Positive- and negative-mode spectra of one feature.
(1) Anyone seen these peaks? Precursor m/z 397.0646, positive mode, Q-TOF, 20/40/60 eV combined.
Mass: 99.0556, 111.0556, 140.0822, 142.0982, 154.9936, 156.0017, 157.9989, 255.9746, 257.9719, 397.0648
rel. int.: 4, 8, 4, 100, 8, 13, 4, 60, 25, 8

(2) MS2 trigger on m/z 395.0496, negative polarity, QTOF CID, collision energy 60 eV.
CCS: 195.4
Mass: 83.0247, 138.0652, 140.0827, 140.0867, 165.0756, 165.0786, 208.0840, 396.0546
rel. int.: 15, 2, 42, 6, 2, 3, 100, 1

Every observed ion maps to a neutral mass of 396.0573 from 397.0646 as [M+H]+, 396.0569 from 395.0496 as [M-H]-.
From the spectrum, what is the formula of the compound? C15H14ClFN6O2S. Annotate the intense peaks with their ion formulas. from the [M-H]- precursor, 140.0827 C6H10N3O-, 83.0247 C3H3N2O-. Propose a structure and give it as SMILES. O=C(Nc1nnc(-c2ccc(Cl)cc2F)s1)N1CCN2C(=O)NCC2C1.
